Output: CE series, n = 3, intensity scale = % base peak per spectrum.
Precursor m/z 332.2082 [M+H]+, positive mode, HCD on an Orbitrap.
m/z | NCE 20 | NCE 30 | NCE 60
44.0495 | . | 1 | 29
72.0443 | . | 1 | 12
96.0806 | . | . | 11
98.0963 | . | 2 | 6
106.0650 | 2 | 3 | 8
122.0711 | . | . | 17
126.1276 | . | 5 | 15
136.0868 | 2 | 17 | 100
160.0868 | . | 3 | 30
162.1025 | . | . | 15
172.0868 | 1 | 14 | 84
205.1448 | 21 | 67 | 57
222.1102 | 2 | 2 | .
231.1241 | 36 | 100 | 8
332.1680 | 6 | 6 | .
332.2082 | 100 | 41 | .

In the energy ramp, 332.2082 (C17H26N5O2+) starts as the base peak and 136.0868 (C7H10N3+) ends as it.
Q: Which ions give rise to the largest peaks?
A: 231.1241 C12H15N4O+, 205.1448 C11H17N4+, 172.0868 C10H10N3+, 162.1025 C9H12N3+, 160.0868 C9H10N3+, 136.0868 C7H10N3+, 122.0711 C6H8N3+, 96.0806 C6H10N+
Q: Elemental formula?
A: C17H25N5O2
Q: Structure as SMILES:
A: Cc1ccnc(N2CC3CN(C(=O)NC4CCOCC4)CC3C2)n1
